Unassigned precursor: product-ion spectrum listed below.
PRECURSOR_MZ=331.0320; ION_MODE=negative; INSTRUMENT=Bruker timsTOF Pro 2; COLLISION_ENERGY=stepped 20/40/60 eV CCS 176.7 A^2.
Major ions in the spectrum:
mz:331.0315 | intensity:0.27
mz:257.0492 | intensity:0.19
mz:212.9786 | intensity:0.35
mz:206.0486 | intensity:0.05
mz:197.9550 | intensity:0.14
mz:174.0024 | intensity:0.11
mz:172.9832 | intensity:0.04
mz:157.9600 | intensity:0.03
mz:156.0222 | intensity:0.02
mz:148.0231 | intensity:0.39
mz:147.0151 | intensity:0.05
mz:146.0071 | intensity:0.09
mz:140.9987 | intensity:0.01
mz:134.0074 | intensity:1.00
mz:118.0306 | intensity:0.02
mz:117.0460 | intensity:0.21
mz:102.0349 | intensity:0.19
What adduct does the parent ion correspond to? [M-H]-. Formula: C16H13ClN2O2S. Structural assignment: N(C(=O)CSc1ccc(C#N)cc1)c1cc(OC)ccc1Cl.
